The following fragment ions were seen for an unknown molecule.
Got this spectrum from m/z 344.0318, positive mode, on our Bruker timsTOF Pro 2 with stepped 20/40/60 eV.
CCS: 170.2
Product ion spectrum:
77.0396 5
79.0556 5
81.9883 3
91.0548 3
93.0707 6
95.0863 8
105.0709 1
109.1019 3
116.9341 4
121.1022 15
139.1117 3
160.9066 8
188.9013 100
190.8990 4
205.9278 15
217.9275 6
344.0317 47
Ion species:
[M+H]+
Formula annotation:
C14H18BrNO2S
Structure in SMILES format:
O=C(NCC1CCC12CCOCC2)c1cc(Br)cs1
